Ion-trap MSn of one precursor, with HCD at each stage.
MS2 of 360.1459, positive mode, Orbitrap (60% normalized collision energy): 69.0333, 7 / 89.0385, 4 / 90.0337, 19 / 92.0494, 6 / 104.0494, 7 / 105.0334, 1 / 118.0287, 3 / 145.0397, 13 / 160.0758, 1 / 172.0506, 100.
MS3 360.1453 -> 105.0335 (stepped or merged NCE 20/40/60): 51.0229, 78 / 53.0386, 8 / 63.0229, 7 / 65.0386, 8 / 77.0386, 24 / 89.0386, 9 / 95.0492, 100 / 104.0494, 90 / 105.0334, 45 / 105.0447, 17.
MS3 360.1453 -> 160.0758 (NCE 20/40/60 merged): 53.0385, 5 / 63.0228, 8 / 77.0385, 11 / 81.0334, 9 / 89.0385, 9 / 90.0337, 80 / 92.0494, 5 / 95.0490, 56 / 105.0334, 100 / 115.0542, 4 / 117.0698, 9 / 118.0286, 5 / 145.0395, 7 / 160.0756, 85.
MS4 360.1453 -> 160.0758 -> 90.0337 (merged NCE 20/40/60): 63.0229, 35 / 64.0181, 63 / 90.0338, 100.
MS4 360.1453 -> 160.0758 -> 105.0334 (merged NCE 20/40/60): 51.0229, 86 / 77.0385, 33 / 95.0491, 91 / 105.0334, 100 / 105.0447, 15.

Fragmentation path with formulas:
C20H18N5O2+ -(C13H13N5O)-> C7H5O+
C20H18N5O2+ -(C10H8N4O)-> C10H10NO+ -(C4H6O)-> C6H4N+
C20H18N5O2+ -(C10H8N4O)-> C10H10NO+ -(C3H5N)-> C7H5O+
Adduct: [M+H]+
Formula: C20H17N5O2
Smiles: O=C(NCCc1coc(-c2ccccc2)n1)c1ccccc1-n1cncn1
